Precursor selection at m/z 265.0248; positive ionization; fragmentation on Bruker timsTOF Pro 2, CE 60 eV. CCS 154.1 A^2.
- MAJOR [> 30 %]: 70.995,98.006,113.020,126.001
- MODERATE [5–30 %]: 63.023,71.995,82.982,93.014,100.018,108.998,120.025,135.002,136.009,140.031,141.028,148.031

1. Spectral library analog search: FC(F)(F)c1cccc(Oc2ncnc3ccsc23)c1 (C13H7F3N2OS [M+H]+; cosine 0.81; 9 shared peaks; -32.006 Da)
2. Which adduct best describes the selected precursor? [M+H]+
3. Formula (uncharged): C12H6F2N2OS
4. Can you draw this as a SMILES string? Fc1ccc(F)c(Oc2ncnc3ccsc23)c1
